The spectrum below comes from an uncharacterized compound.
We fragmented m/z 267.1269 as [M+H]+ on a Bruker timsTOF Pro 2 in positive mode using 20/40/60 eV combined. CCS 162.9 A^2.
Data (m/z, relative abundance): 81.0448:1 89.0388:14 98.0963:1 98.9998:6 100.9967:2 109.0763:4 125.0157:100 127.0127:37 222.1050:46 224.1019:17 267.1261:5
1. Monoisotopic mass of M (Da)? 266.1186
2. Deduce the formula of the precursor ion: C14H20ClN2O+
3. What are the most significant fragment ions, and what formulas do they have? 222.1050 C13H17ClN+, 125.0157 C7H6Cl+, 109.0763 C6H9N2+, 89.0388 C7H5+
4. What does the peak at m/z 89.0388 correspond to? C7H5+
5. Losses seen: CH3NO (formamide (or NH3 + CO)) to 222.1050
6. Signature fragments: 125.0157 = chlorobenzyl
7. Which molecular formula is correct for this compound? C14H19ClN2O
8. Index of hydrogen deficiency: 6
9. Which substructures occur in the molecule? amide; secondary amine; benzene ring; aryl chloride
10. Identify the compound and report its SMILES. NC(=O)C1(NCc2ccc(Cl)cc2)CCCCC1
